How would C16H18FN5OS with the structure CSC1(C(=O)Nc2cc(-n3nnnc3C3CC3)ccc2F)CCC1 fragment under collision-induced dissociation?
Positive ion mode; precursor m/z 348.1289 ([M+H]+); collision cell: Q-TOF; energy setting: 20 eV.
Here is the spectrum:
>30%: m/z 348.1298 [C16H19FN5OS+] 101.0424 [C5H9S+] 305.1131 272.1209
5-30%: m/z 192.0939 244.0890 244.1256 320.0990 [C14H15FN5OS+] 230.0733 254.1098
<5%: m/z 73.0111 [C3H5S+] 204.0939 190.0788 218.1102 224.1188 252.1146 292.0921 129.0377 [C6H9OS+] 210.1032
Collision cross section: 185.4
